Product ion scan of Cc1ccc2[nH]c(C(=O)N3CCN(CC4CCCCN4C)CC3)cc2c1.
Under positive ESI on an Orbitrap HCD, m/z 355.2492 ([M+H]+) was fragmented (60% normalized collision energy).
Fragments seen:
MAJOR: 112.112 [C7H14N+] 58.065 [C3H8N+] | MODERATE: 70.065 [C4H8N+] | MINOR: 84.080 [C5H10N+] 44.049 [C2H6N+] 81.069 [C6H9+] 55.054 [C4H7+]
